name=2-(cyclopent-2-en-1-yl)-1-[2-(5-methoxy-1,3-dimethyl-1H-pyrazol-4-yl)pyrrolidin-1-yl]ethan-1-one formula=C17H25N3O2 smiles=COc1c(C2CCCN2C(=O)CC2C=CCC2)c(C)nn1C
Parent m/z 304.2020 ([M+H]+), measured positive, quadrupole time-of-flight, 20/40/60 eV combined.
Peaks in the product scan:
mz & I(rel) & annotation \\
67.054 & 62 & C5H7+ \\
70.065 & 1000 & C4H8N+ \\
112.063 & 43 & C5H8N2O+ \\
127.087 & 120 & C6H11N2O+ \\
149.071 & 53 & C8H9N2O+ \\
178.123 & 100 & C11H16NO+ \\
179.120 & 50 & C10H15N2O+ \\
304.202 & 433 & C17H26N3O2+ \\
Collision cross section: 173.9
